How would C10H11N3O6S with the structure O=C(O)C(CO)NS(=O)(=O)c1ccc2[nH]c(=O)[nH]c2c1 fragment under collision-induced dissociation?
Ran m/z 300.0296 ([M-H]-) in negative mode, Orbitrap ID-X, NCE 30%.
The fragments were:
Major, >30%: [197.002]
Moderate, 5-30%: [133.040, 238.029]
Minor, <5%: [212.013]
